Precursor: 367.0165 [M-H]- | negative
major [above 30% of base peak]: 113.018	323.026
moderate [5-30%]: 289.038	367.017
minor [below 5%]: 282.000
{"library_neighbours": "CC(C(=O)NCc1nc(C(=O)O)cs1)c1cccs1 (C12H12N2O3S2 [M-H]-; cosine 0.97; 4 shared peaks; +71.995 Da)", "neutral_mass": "368.0234", "candidate_formulas": "C15H13ClN2O5S (+1.1 ppm), C14H13F4O3PS (-5.8 ppm), C21H5F5O (-6.2 ppm), C12H14ClF5O3S (-9.4 ppm); 185 CHNOPSFCl formulas within 10 ppm", "formula": "C15H13ClN2O5S", "smiles": "c12cc(CC(=O)NCc3nc(C(=O)O)cs3)cc(Cl)c1OCCO2", "instrument": "Bruker timsTOF Pro 2", "collision_energy": "stepped 20/40/60 eV", "ccs": "179.6"}
